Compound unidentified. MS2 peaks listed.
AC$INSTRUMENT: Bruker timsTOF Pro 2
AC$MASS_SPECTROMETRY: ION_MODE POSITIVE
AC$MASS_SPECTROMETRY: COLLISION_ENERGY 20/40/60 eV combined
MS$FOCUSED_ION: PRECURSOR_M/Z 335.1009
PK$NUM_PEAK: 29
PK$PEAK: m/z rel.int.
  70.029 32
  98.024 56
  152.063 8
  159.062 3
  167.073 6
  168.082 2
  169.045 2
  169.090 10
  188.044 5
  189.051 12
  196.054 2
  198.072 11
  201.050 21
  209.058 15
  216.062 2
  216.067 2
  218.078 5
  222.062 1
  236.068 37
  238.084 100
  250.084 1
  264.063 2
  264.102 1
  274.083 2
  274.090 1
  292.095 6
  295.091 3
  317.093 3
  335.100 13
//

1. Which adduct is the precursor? [M+H-NH3]+
2. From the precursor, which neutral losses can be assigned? CHNO (isocyanic acid) to 292.095
3. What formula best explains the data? C17H16F3N3O2
4. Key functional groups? amide, urea, benzene ring, trifluoromethyl
5. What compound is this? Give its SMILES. c1(-c2ccccc2)ccc(NC(=O)CCNC(N)=O)cc1C(F)(F)F
